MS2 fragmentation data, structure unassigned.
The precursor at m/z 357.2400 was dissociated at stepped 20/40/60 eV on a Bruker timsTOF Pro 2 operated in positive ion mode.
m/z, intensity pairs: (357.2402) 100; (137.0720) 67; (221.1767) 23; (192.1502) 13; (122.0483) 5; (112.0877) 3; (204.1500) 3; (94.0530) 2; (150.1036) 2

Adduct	[M+H]+
Formula	C19H28N6O
Smiles	c1(C(C)C)n[nH]c(C2CN(C(=O)c3cc(C(C)C)[nH]n3)CC2C2CC2)n1
